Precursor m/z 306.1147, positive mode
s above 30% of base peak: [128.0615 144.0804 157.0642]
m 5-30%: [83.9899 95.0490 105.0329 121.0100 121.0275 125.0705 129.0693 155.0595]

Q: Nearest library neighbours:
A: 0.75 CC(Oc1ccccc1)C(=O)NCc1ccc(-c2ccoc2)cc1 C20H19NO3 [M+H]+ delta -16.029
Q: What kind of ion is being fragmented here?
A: [M+H]+
Q: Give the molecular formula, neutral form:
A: C16H19NO3S
Q: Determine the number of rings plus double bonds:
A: 8
Q: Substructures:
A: carboxylic acid, secondary amine, thioether, benzene ring, furan
Q: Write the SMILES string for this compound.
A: CSCCC(NCc1ccc(-c2ccccc2)o1)C(=O)O
Q: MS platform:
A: Orbitrap ID-X
Q: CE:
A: NCE 60%
